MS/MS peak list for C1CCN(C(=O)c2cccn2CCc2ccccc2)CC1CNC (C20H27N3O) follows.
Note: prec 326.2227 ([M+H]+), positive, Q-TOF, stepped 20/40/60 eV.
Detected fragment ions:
high [>30%]: 326.223 [C20H28N3O+] 198.092 [C13H12NO+] 105.071 [C8H9+] | mid [5-30%]: 295.181 [C19H23N2O+] 180.082 [C13H10N+] 170.097 [C12H12N+] 168.082 [C12H10N+] 155.119 [C8H15N2O+] 131.050 103.055 [C8H7+] 96.082 [C6H10N+] | low [<5%]: 153.070 [C12H9+] 124.077 [C7H10NO+] 80.051 [C5H6N+] 79.055 [C6H7+] 77.039 [C6H5+]
CCS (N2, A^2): 171.8
